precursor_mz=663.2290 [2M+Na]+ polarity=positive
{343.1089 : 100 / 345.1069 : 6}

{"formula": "C16H20N2O3S", "rdbe": "8", "instrument": "Bruker timsTOF Pro 2", "collision_energy": "20 eV", "ccs": "250.8"}
